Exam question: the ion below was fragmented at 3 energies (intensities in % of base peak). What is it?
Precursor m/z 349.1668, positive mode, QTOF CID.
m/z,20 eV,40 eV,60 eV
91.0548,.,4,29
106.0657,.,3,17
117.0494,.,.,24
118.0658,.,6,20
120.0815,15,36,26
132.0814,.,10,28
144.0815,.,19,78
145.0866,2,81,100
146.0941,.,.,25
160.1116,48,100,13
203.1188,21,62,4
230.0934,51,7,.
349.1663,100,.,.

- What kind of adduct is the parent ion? [M+H]+
- From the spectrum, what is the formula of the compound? C20H20N4O2
- Name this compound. N-(4-cyanophenyl)-2-(1,3-dimethyl-2,3,4,5-tetrahydro-1H-1,4-benzodiazepin-4-yl)-2-oxoacetamide
- Which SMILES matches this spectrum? CC1CN(C)c2ccccc2CN1C(=O)C(=O)Nc1ccc(C#N)cc1
